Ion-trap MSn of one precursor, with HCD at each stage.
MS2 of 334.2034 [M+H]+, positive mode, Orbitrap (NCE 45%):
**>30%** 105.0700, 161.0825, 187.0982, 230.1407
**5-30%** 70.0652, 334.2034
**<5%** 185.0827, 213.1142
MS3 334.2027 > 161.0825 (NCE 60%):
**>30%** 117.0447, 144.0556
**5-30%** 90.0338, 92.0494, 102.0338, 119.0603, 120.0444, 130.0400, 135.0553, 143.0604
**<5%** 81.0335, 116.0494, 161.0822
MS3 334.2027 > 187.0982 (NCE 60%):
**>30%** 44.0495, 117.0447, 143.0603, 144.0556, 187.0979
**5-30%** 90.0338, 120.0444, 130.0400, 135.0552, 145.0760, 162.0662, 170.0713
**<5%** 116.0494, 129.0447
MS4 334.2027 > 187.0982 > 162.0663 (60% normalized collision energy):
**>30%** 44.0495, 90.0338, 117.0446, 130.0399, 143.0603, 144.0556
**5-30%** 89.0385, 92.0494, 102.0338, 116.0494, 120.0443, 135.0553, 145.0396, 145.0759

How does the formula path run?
C20H24N5+ -(C10H13N)-> C10H11N4+
{"formula": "C20H23N5", "smiles": "CC(Nc1nc(N2CCNCC2)nc2ccccc12)c1ccccc1"}
